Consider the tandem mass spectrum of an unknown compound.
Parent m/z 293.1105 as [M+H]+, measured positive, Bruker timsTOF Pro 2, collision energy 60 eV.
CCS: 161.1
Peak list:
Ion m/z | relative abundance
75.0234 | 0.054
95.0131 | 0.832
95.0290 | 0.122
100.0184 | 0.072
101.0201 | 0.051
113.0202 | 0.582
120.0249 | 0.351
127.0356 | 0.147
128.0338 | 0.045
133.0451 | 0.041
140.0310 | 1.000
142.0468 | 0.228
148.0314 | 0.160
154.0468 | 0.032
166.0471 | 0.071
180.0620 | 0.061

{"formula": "C15H14F2N2O2", "smiles": "O=C(NC1CCN(c2ccc(F)cc2F)C1)c1ccco1", "name": "N-[1-(2,4-difluorophenyl)pyrrolidin-3-yl]furan-2-carboxamide"}
